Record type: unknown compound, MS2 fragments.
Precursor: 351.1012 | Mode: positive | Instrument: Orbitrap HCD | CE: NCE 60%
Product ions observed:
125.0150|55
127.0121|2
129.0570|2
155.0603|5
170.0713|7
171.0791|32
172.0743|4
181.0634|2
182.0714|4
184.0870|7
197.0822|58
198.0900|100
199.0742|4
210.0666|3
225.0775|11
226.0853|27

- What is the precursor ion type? [M+H]+
- Write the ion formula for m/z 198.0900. C11H10N4+
- Name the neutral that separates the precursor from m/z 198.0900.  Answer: C8H6ClO
- Signature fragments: 125.0150 = chlorobenzyl
- Write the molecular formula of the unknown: C19H15ClN4O
- how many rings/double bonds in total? 14
- Inferred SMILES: Nc1n[nH]c2cc(-c3ccc(=O)n(Cc4cccc(Cl)c4)c3)ccc12
